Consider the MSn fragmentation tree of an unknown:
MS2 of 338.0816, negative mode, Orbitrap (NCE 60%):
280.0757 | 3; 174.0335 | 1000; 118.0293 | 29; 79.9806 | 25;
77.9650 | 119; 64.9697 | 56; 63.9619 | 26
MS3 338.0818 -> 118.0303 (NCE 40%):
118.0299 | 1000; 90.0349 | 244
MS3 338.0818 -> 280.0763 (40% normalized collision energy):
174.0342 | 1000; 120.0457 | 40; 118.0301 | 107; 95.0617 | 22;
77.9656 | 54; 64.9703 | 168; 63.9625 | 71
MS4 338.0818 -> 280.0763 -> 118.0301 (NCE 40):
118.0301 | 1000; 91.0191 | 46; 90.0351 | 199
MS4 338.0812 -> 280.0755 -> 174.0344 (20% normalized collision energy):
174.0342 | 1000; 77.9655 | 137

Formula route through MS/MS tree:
C14H16N3O5S- -(C7H12N2O4S)-> C7H4NO-
C14H16N3O5S- -(C2H2O2)-> C12H14N3O3S- -(C5H10N2O2S)-> C7H4NO-
C14H16N3O5S- -(C2H2O2)-> C12H14N3O3S- -(C7H6O)-> C5H8N3O2S-
Q: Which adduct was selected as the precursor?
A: [M-H]-
Q: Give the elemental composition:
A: C14H17N3O5S
Q: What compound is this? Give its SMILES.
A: Cc1cnn(C)c1S(=O)(=O)NCc1cccc(OCC(=O)O)c1
